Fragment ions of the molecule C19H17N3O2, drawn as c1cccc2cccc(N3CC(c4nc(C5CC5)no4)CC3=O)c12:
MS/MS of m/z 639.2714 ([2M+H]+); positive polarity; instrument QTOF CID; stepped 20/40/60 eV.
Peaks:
strong (>30%): 320.1407 [C19H18N3O2+]
medium (5-30%): 156.0815 [C11H10N+] 210.0917 [C14H12NO+]
weak (<5%): 182.0973 [C13H12N+] 208.0765 [C14H10NO+] 236.0704
